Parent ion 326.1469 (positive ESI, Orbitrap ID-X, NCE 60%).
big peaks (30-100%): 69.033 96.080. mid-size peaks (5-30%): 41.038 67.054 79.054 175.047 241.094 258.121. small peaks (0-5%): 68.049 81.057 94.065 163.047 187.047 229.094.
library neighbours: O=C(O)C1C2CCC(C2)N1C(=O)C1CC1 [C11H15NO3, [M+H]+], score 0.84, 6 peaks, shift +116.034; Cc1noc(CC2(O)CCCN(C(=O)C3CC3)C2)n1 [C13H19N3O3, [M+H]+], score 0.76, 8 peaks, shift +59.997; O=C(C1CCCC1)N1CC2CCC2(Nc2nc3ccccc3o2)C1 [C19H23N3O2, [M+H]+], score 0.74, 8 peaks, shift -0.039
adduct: [M+H]+
neutral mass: 325.1402
candidate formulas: C14H23N5S2 (+0.4 ppm), C15H29Cl2NS (-0.5 ppm), C14H15N9O (-1.0 ppm), C16H18F3N3O (-1.8 ppm), C11H21F2N5O2S (+3.8 ppm); 18 CHNOPSFCl formulas within 5 ppm
formula: C16H18F3N3O
precursor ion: C16H19F3N3O+
fragments: 258.121 C12H15F3N3+, 96.080 C6H10N+, 69.033 C4H5O+
groups: amide; pyridine; pyrrolidine; trifluoromethyl
smiles: O=C(C1CC1)N1CCC2CN(c3ccc(C(F)(F)F)cn3)CC21
